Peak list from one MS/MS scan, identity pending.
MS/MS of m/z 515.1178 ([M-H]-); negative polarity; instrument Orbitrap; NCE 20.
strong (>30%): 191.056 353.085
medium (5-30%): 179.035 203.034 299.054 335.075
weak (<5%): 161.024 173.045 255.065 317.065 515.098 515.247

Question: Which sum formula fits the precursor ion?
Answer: C25H23O12-
Question: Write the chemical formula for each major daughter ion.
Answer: 335.075 C16H15O8-, 299.054 C16H11O6-, 203.034 C11H7O4-, 191.056 C7H11O6-, 179.035 C9H7O4-
Question: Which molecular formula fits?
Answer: C25H24O12
Question: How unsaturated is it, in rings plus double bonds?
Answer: 14
Question: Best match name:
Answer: Cynarin
Question: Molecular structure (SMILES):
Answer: O=C(C=Cc1ccc(O)c(O)c1)OC1CC(OC(=O)C=Cc2ccc(O)c(O)c2)(C(=O)O)CC(O)C1O
